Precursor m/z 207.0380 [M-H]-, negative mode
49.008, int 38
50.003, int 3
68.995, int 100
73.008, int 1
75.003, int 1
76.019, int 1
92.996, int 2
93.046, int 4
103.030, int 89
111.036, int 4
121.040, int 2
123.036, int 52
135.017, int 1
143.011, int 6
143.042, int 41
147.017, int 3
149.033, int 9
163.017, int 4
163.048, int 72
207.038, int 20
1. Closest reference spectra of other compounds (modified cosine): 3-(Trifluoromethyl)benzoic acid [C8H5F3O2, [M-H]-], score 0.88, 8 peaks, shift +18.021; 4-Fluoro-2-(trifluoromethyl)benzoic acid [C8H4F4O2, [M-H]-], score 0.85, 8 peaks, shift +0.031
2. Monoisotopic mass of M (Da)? 208.0460
3. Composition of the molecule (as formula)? C7H7F3N2O2
4. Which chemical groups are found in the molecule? carboxylic acid; pyrazole; trifluoromethyl
5. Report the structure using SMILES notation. Cc1cn(CC(=O)O)nc1C(F)(F)F
6. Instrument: Orbitrap ID-X, MSn scans merged into one pseudo-MS2
7. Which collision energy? merged NCE 20/30/40/60
